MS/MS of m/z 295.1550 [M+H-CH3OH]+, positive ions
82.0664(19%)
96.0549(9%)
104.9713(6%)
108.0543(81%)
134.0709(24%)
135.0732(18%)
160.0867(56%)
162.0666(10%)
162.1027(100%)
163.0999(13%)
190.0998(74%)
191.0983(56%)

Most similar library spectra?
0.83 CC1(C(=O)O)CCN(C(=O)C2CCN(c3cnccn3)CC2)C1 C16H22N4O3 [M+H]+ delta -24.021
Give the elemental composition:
C18H22N4O2
Give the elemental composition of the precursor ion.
C17H19N4O+
SMILES:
COCc1ccc(NC(=O)C2CCN(c3cnccn3)CC2)cc1
Identity:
N-[4-(methoxymethyl)phenyl]-1-(pyrazin-2-yl)piperidine-4-carboxamide
Instrument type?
Bruker timsTOF Pro 2
Energy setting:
40 eV
Collision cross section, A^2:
162.6
